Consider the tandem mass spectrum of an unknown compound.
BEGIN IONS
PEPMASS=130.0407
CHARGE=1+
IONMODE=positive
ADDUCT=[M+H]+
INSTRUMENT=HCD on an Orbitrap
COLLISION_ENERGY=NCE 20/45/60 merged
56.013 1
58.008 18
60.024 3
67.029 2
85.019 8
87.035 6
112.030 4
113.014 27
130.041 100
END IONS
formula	C4H4FN3O
smiles	Nc1[nH]c(=O)ncc1F
name	5-Fluorocytosine
